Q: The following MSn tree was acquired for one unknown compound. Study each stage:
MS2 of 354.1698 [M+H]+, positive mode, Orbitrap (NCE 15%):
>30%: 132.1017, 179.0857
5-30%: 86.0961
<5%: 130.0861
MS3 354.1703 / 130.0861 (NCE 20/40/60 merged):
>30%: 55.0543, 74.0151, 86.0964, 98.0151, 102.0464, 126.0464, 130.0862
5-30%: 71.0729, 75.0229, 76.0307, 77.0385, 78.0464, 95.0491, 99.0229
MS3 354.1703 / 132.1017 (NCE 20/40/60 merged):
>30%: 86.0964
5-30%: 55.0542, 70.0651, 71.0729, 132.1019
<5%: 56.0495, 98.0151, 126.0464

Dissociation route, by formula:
C21H24NO4+, minus C15H12O2 gives C6H12NO2+
C21H24NO4+, minus C15H10O2 gives C6H14NO2+
Q: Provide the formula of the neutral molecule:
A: C21H23NO4
Q: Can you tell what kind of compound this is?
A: Fluorenes
Q: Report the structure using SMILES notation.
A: CC(C)C(C(=O)O)N(C)C(=O)OCC1c2ccccc2-c2ccccc21
Q: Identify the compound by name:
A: Fmoc-N-Me-Val-OH
